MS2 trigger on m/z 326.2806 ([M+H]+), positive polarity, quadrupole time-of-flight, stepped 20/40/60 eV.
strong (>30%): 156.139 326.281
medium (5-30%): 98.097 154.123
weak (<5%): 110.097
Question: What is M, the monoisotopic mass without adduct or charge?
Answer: 325.2729
Question: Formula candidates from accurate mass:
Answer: C18H35N3O2 (+1.2 ppm), C16H34F3N3 (+8.7 ppm), C14H31N9 (+9.5 ppm), C13H33F2N7 (-9.9 ppm); 5 CHNOPSFCl formulas within 10 ppm
Question: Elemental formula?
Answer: C18H35N3O2
Question: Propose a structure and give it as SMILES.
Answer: C1CCN(C(=O)CNCC2CCN(CC(C)O)CC2)C(CC)C1
